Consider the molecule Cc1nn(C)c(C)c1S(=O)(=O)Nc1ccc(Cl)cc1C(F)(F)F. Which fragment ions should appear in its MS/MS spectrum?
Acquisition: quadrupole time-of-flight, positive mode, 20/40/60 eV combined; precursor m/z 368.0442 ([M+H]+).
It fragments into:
(94.0659, 6)
(95.0610, 3)
(109.0767, 12)
(110.0845, 71) <C6H10N2+>
(173.0386, 10) <C6H9N2O2S+>
(175.0003, 4)
(195.0066, 6)
(348.0384, 6) <C13H13ClF2N3O2S+>
(368.0451, 100) <C13H14ClF3N3O2S+>
